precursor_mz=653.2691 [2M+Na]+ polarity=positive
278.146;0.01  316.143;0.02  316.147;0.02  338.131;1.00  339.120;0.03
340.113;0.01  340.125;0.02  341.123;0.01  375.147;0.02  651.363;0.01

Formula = C17H21N3OS
Precursor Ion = C34H42N6NaO2S2+
Instrument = Bruker timsTOF Pro 2
Collision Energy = 20 eV
Ccs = 250.6
